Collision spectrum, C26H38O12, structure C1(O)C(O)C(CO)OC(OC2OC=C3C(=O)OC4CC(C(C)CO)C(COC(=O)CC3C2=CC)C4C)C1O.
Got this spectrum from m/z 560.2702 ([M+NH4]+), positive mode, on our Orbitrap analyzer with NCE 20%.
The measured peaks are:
211.061 999 C10H11O5+
151.039 986 C8H7O3+
153.128 855
95.086 559
135.117 434
363.181 366 C20H27O6+
193.050 209 C10H9O4+
151.112 92
